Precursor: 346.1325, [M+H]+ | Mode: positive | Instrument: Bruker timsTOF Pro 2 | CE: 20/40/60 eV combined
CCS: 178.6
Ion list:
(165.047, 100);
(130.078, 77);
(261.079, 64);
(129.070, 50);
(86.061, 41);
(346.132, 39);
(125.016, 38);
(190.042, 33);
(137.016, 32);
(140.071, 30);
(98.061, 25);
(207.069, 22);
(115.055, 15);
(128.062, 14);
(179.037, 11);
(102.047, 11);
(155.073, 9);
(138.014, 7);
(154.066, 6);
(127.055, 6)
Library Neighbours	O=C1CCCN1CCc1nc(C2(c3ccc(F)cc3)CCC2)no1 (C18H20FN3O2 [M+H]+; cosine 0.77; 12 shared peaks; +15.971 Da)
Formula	C18H20ClN3O2
Fragments	261.079 C14H14ClN2O+; 165.047 C10H10Cl+; 137.016 C8H6Cl+; 130.078 C10H10+; 129.070 C10H9+; 125.016 C7H6Cl+; 98.061 C5H8NO+; 86.061 C4H8NO+
Groups	lactam, benzene ring, aryl chloride
Smiles	O=C1CCCN1CCc1nc(C2(c3cccc(Cl)c3)CCC2)no1
Name	1-(2-{3-[1-(3-chlorophenyl)cyclobutyl]-1,2,4-oxadiazol-5-yl}ethyl)pyrrolidin-2-one
